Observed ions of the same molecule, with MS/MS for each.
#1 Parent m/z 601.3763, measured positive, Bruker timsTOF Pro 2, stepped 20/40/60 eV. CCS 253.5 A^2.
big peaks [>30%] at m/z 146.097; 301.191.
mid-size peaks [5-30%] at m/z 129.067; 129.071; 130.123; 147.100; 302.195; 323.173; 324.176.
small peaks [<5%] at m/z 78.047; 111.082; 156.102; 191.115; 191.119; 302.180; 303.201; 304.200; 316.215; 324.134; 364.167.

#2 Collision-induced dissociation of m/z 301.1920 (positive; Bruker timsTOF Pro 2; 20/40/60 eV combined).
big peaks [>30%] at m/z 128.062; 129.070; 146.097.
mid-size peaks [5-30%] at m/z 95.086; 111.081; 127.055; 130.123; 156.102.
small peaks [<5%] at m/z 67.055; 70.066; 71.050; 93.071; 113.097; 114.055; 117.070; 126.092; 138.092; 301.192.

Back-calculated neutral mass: 300.1845 from 601.3763 as [2M+H]+, 300.1847 from 301.1920 as [M+H]+.
1. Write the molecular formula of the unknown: C18H24N2O2
2. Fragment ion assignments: from the [2M+H]+ precursor, 301.191 C18H25N2O2+, 146.097 C10H12N+, 130.123 C7H16NO+, 129.071 C10H9+, 129.067 C5H9N2O2+
3. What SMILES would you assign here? C1c2ccccc2C2C1C2NC(=O)NCCC1CCCCO1
